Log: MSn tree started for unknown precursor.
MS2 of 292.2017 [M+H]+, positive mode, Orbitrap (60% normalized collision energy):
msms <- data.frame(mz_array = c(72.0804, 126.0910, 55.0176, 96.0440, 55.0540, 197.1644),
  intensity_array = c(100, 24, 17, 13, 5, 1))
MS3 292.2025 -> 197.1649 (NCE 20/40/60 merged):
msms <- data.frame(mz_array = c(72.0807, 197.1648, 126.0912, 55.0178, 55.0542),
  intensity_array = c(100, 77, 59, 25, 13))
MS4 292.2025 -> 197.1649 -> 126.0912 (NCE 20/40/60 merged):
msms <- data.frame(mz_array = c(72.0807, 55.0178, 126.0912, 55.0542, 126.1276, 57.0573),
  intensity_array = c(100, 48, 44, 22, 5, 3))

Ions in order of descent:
C16H26N3O2+ -(C5H5NO)-> C11H21N2O+ -(C4H9N)-> C7H12NO+
1. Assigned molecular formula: C16H25N3O2
2. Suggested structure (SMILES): CC(C)(CNC(=O)CCn1ccccc1=O)N1CCCC1
